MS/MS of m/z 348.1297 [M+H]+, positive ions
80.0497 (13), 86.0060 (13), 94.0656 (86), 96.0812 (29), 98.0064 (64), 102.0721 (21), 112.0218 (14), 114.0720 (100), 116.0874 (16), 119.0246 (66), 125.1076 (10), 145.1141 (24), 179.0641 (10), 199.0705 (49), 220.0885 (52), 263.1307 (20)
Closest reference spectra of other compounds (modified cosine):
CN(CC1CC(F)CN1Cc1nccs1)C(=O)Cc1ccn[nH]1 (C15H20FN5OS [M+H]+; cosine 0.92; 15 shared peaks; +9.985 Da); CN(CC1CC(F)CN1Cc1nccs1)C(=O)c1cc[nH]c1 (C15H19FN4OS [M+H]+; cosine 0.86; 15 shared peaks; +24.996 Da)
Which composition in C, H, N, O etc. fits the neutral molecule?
C16H18FN5OS
Any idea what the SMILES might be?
CN(CC1CC(F)CN1Cc1nccs1)C(=O)c1c[nH]c(C#N)c1
Instrument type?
Bruker timsTOF Pro 2
Energy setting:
40 eV
CCS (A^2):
181.0
